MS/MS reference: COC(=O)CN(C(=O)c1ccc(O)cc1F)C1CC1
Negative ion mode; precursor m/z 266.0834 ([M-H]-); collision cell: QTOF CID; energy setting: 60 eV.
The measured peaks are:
strong (>30%): 110.0174 [C6H3FO-]
medium (5-30%): 90.0112 [C6H2O-] 131.0370 146.0253 [C8H4NO2-]
weak (<5%): 89.0037 [C6HO-] 91.0185 [C6H3O-] 117.0218 118.0300 124.0329 [C7H5FO-] 132.0227 135.0256 136.0204 [C7H3FNO-] 139.0201 [C7H4FO2-] 149.0289 [C8H4FNO-] 164.0155 [C8H3FNO2-] 186.0569 [C8H9FNO3-]
